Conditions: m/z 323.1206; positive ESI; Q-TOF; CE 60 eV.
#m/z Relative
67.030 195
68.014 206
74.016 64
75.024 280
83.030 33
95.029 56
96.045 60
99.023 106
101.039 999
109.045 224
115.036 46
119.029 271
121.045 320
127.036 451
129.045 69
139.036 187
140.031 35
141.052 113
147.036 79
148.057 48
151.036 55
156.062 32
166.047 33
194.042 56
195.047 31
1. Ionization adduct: [M+H]+
2. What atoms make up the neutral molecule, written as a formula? C16H16F2N2O3
3. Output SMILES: CCc1noc(C)c1C(=O)NC1(c2c(F)cccc2F)COC1
